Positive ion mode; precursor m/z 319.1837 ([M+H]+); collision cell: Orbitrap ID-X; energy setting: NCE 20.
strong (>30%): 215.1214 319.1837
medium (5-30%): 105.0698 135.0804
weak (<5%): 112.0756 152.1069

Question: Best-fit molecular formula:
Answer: C18H26N2OS
Question: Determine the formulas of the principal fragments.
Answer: 215.1214 C10H19N2OS+, 135.0804 C9H11O+, 112.0756 C6H10NO+, 105.0698 C8H9+
Question: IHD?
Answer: 7
Question: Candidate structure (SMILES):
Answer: CC(c1ccccc1)N1CCCC(C(=O)N2CCSCC2)C1
